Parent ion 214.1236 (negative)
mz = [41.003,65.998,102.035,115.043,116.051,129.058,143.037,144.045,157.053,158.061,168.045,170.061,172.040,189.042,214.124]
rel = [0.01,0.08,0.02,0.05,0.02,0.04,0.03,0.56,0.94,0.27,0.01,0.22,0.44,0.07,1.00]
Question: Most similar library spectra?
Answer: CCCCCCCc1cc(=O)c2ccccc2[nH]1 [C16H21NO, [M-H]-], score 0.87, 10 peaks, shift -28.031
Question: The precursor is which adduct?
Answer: [M-H]-
Question: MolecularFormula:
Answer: C14H17NO
Question: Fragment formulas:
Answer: 158.061 C10H8NO-, 157.053 C10H7NO-, 144.045 C9H6NO-
Question: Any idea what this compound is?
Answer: 2-Pentyl-1H-quinolin-4-one
Question: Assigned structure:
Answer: CCCCCc1cc(=O)c2ccccc2[nH]1
Question: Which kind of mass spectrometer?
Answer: Orbitrap ID-X, MSn scans merged into one pseudo-MS2
Question: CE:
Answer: merged NCE 20/40/60
